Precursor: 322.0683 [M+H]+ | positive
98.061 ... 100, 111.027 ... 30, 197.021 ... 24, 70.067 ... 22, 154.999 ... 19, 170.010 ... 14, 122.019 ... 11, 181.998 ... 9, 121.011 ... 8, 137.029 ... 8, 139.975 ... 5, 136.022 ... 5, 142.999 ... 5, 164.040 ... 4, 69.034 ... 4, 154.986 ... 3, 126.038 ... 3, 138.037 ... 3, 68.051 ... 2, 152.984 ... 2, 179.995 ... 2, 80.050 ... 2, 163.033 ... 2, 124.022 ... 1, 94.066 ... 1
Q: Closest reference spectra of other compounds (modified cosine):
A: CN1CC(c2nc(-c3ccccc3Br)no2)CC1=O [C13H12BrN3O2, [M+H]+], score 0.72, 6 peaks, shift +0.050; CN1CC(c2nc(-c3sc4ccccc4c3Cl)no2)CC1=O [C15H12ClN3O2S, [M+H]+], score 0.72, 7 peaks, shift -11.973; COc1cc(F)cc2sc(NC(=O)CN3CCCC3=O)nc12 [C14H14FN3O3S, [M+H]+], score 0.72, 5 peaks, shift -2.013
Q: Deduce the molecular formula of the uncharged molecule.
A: C14H15N3O2S2
Q: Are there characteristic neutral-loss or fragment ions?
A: 70.067 = pyrrolinium (proline/pyrrolidine immonium)
Q: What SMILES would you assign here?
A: Cc1ccc(-c2csc(NC(=O)CN3CCCC3=O)n2)s1
Q: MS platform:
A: Bruker timsTOF Pro 2
Q: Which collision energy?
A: 60 eV
Q: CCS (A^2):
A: 174.1
